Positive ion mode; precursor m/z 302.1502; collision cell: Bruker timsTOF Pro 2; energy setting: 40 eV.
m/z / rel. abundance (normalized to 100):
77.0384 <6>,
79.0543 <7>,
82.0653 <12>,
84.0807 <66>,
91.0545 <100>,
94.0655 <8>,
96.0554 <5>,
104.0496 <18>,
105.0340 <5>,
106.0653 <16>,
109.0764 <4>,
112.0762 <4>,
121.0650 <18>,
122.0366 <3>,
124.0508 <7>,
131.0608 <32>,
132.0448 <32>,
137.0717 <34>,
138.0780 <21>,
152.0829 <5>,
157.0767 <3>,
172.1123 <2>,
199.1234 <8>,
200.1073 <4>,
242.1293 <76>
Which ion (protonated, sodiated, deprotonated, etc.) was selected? [M+H]+. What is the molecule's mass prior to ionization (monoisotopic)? 301.1426. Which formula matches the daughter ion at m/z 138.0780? C7H10N2O+. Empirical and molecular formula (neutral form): C16H19N3O3. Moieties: amide, methoxy, benzene ring, piperidine. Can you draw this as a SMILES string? COC(C(=O)N1CCCCC1c1ncon1)c1ccccc1.
